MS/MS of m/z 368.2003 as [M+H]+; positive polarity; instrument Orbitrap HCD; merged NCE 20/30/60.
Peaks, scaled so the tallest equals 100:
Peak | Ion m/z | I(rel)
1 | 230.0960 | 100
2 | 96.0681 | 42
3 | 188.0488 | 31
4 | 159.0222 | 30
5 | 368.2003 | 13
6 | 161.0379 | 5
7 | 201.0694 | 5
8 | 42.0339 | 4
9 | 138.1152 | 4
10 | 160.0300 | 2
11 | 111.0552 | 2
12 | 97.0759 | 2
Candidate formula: C18H29N3O3S. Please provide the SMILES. Cc1nn(C(C)C)c(C)c1S(=O)(=O)N1CC2(CCOCC2)C1C1CC1.
